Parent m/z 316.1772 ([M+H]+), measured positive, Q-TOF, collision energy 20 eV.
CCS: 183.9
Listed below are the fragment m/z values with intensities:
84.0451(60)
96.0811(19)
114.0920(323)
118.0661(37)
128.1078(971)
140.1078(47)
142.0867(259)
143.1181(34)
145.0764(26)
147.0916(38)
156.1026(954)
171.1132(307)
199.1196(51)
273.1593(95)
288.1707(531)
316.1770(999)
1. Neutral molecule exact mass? 315.1695
2. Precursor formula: C16H22N5O2+
3. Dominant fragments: 156.1026 C8H14NO2+; 142.0867 C7H12NO2+; 140.1078 C8H14NO+; 128.1078 C7H14NO+; 118.0661 C8H8N+; 114.0920 C6H12NO+; 84.0451 C4H6NO+
4. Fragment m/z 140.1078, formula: C8H14NO+
5. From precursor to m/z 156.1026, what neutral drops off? C8H8N4
6. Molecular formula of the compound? C16H21N5O2
7. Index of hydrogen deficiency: 9
8. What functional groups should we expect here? amide; benzene ring; morpholine
9. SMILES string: Cc1ccc(-c2nnn(CC(=O)N3CC(C)OC(C)C3)n2)cc1
